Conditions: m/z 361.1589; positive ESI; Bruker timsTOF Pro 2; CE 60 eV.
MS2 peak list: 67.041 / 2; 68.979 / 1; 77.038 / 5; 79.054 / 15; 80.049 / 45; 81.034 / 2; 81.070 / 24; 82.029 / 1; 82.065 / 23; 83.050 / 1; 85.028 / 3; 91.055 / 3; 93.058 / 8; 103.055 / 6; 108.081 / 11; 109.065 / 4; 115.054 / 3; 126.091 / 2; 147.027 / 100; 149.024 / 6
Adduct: [M+H]+
Precursor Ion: C19H25N2O3S+
Fragments: 147.027 C9H7S+; 108.081 C7H10N+; 103.055 C8H7+; 93.058 C6H7N+; 82.065 C5H8N+; 81.070 C6H9+; 80.049 C5H6N+; 79.054 C6H7+
Formula: C19H24N2O3S
Smiles: c12ccccc1c(CNC(=O)NC1CC(OCC)C13CCCO3)cs2
